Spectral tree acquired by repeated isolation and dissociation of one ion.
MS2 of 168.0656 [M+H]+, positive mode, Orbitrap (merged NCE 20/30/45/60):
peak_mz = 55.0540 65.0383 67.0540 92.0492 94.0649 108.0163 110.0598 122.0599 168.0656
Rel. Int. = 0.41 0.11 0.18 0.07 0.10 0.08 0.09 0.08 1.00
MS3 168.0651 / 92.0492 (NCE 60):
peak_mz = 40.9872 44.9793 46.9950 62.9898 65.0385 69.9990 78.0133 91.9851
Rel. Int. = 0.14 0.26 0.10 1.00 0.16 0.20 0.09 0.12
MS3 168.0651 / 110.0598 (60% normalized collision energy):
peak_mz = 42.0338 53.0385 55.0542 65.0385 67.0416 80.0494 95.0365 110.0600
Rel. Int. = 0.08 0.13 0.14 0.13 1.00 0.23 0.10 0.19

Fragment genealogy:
C8H10NO3+, minus C2H4O3 gives C6H6N+
C8H10NO3+, minus C2H2O2 gives C6H8NO+
- Assigned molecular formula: C8H9NO3
- SMILES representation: c1(CC2CC2)nc(C(=O)O)co1
